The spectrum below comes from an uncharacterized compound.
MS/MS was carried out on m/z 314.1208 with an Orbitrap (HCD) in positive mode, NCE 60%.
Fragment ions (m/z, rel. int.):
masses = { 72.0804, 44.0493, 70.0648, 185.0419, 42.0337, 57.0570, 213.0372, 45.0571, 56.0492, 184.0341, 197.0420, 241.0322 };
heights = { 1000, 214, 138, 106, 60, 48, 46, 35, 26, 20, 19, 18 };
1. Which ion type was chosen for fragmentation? [M+H]+
2. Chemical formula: C18H19NO2S
3. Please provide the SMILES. c1(OCCN(C)C)ccc2c(c1)Sc1ccccc1CC2=O
